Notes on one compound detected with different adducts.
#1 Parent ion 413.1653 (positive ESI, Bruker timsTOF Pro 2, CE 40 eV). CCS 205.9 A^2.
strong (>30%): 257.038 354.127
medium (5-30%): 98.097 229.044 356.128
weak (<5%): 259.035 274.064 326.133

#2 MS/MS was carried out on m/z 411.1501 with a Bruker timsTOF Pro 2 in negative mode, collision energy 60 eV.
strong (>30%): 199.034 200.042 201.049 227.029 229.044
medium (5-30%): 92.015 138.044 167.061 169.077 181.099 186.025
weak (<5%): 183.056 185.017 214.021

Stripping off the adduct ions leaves 412.1580 from 413.1653 as [M+H]+; 412.1574 from 411.1501 as [M-H]-.
Formula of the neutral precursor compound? C21H24N4O3S. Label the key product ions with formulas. from the [M+H]+ precursor, 354.127 C19H20N3O2S+; 229.044 C12H9N2OS+; 98.097 C6H12N+. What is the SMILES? CNC(=O)C1(NC(=O)c2sc3nc(-c4ccco4)nc(C)c3c2C)CCCCC1.
